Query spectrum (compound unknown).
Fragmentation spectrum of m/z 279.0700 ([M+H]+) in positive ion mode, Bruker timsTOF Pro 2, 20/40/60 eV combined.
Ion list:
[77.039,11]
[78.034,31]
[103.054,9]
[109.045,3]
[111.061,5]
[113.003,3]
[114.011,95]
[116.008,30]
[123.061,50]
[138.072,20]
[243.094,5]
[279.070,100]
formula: C14H12ClFN2O
smiles: Cc1cc(CNC(=O)c2ccncc2Cl)ccc1F
